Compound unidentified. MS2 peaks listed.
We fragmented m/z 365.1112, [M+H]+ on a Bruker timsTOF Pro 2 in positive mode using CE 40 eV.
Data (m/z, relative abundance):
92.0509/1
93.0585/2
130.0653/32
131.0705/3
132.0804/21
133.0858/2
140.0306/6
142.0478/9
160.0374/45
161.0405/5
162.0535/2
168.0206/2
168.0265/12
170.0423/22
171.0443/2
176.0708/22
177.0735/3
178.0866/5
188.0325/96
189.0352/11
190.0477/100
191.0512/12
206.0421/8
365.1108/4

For [M+H]+ the neutral molecule weighs 365.1112 - 1.0073 = 364.1039.
Formula: C18H15F3N2O3, +1.2 ppm, RDBE 11 (one of 132 candidates at 10 ppm).
Working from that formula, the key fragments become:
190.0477 C8H7F3NO+, loss of C10H9NO2
188.0325 C8H5F3NO+, loss of C10H11NO2
178.0866 C10H12NO2+, loss of C8H4F3NO
176.0708 C10H10NO2+, loss of C8H6F3NO
160.0374 C7H5F3N+, loss of C11H11NO3
140.0306 C7H4F2N+, loss of C11H12FNO3
132.0804 C9H10N+, loss of C9H6F3NO3
130.0653 C9H8N+, loss of C9H8F3NO3
Here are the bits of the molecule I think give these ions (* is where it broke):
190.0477 *C(=O)c1ccc(C(F)(F)F)nc1C
188.0325 *C(=O)c1ccc(C(F)(F)F)nc1C
178.0866 *N1Cc2ccccc2CC1C(=O)O
176.0708 *N1Cc2ccccc2CC1C(=O)O
Answer: C18H15F3N2O3, Cc1nc(C(F)(F)F)ccc1C(=O)N1Cc2ccccc2CC1C(=O)O
